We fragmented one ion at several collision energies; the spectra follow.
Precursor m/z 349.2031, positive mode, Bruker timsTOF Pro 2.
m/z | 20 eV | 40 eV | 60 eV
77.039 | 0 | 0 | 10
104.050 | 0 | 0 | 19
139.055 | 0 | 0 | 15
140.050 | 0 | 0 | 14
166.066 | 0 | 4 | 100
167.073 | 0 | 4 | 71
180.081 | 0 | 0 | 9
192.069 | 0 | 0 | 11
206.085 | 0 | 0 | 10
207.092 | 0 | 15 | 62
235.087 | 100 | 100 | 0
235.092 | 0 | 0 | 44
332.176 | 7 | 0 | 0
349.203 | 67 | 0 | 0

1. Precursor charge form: [M+H]+
2. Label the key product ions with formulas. 235.087 C15H11N2O+; 207.092 C14H11N2+; 206.085 C14H10N2+; 192.069 C13H8N2+; 104.050 C7H6N+; 77.039 C6H5+
3. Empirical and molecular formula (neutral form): C21H24N4O
4. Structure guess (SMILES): Cc1nc2cc(C(=O)N3CCCC(N)C3C)ccc2n1-c1ccccc1
5. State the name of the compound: rac-(2R,3R)-2-methyl-1-(2-methyl-1-phenyl-1H-1,3-benzodiazole-5-carbonyl)piperidin-3-amine
